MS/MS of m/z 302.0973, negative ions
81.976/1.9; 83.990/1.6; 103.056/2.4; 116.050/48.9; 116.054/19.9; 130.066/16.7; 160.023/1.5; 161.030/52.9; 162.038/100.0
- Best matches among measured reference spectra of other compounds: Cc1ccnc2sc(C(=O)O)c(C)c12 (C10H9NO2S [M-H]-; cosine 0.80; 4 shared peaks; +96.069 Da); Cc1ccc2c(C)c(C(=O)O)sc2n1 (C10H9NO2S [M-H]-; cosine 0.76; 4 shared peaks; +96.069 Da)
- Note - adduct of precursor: [M-H]-
- what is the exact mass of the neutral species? 303.1041
- Which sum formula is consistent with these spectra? C15H17N3O2S
- Does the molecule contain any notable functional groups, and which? amide; lactam; pyridine; thiophene
- SMILES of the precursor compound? Cc1ccnc2sc(C(=O)NCC3CCC(=O)N3)c(C)c12
- Which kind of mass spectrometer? Bruker timsTOF Pro 2
- Energy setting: 60 eV
- Collision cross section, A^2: 176.4
